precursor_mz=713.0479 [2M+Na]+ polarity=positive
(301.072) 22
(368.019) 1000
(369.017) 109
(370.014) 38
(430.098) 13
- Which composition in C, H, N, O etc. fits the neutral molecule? C14H13F2NO3S2
- Instrument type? Bruker timsTOF Pro 2
- Collision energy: 40 eV
- CCS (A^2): 238.0
